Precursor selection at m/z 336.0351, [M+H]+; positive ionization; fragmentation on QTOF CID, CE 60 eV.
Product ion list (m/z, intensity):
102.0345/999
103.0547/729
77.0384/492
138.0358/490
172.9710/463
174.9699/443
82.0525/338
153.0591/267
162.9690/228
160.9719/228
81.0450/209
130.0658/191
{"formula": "C14H14BrN3O2", "smiles": "c1cc(C#N)ccc1OCC(O)Cn1cc(Br)c(C)n1", "name": "4-[3-(4-bromo-3-methyl-1H-pyrazol-1-yl)-2-hydroxypropoxy]benzonitrile"}
